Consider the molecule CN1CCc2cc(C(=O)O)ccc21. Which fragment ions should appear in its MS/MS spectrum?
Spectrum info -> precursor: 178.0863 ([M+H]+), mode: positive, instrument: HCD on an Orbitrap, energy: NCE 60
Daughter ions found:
#	Mass	Relative intensity
1	86.003	35
2	91.054	15
3	117.057	6
4	118.065	100
5	132.081	9
6	134.060	3
7	144.044	26
8	146.060	10
9	162.055	33
10	163.063	25
